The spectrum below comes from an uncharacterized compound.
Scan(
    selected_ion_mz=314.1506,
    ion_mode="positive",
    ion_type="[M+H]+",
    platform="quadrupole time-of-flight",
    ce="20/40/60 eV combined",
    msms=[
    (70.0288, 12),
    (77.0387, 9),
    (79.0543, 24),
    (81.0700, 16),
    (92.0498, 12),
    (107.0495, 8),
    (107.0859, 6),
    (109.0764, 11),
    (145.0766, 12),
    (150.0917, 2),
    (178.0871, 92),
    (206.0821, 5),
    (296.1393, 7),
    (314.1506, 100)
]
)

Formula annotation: C17H19N3O3
Structure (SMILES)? CC(C(=O)NCc1ccccn1)N1C(=O)C2CC=CCC2C1=O
